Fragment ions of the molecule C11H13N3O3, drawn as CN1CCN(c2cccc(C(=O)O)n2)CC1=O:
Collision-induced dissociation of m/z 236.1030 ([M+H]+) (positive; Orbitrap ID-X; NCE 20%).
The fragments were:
m/z | 162.1027 | 165.0661 | 179.0817 | 190.0977 | 208.1083 | 236.1032
Rel. Int. | 1.00 | 0.09 | 0.05 | 0.65 | 0.17 | 0.75
